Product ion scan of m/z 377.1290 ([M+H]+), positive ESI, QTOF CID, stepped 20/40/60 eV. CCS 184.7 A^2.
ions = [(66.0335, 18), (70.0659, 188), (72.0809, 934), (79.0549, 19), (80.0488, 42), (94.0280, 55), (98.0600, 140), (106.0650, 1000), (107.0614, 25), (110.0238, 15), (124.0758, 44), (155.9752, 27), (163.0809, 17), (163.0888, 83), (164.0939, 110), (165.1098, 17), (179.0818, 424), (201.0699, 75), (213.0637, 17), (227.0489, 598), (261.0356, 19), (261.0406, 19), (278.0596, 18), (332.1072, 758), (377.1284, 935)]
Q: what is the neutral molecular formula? C17H20N4O4S. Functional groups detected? amide, aniline nitrogen, sulfonamide, benzene ring, pyrrolidine. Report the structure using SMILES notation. NC(=O)Cc1ccc(NS(=O)(=O)c2c[nH]c(C(=O)N3CCCC3)c2)cc1.
